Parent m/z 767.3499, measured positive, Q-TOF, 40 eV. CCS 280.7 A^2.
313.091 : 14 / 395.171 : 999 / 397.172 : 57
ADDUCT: [2M+Na]+
FORMULA: C19H24N4O4
PRECURSOR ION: C38H48N8NaO8+
